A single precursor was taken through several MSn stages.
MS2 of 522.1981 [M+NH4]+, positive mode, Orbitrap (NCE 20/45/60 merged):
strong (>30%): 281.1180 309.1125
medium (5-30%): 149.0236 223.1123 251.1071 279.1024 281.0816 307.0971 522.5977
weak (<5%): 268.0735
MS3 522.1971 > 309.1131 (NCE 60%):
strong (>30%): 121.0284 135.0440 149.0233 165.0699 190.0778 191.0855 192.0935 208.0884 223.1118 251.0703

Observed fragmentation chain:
C25H32NO11+ -(C6H15NO7)-> C19H17O4+
1. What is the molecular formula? C25H28O11
2. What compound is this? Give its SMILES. C(CC(O)c1cc(OC)c2oc(-c3ccc4c(c3)OCO4)cc2c1)OC1OC(CO)C(O)C(O)C1O
